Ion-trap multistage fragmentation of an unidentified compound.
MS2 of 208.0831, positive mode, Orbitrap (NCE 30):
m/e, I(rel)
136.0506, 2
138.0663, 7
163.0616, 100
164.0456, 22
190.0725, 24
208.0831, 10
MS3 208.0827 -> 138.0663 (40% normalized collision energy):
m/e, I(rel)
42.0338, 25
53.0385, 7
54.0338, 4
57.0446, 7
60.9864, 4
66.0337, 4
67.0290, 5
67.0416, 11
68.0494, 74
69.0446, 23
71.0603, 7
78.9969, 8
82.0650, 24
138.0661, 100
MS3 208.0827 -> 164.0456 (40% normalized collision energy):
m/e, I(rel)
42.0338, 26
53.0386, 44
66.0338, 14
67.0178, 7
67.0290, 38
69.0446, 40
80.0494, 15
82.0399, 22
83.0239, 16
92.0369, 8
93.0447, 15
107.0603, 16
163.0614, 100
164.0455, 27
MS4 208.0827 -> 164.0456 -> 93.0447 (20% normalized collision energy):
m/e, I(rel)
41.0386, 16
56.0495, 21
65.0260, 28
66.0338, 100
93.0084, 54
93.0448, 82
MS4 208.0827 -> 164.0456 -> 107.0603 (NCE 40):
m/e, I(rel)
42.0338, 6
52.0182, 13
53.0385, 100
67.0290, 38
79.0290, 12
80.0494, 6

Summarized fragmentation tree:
C8H10N5O2+ -(CH4N2)-> C7H6N3O2+ -(C2HNO2)-> C5H5N2+
1. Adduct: [M+H]+
2. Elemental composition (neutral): C8H9N5O2
3. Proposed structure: Cc1nn(C)c(-n2cncn2)c1C(=O)O
